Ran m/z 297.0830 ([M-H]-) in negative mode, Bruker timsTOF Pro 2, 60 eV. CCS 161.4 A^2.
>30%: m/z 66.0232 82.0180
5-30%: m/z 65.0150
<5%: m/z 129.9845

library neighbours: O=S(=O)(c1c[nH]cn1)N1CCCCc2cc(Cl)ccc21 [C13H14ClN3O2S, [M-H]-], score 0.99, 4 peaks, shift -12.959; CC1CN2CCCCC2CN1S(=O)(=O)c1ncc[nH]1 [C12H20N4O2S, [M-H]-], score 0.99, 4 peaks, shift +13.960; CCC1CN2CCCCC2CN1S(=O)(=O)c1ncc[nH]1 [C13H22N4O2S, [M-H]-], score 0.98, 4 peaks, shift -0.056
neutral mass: 298.0900
formula: C12H15FN4O2S
fragments: 65.0150 C3HN2-
rdbe: 7
smiles: CCCNc1cccc(F)c1NS(=O)(=O)c1c[nH]cn1
